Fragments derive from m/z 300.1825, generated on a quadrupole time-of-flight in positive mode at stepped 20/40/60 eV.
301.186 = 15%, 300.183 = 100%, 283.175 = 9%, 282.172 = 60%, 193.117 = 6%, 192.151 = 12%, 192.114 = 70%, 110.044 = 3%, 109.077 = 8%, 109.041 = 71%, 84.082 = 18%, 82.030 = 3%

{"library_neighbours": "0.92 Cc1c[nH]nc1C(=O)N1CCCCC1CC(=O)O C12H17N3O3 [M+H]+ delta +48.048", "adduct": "[M+H]+", "candidate_formulas": "C16H21N5O (+2.0 ppm), C15H26ClN3O (-4.1 ppm), C11H27FN3O3P (-7.3 ppm); 17 CHNOPSFCl formulas within 10 ppm", "formula": "C16H21N5O", "precursor_ion": "C16H22N5O+", "smiles": "Cc1cccc(NCC2CCCN2C(=O)c2cn[nH]c2C)n1"}
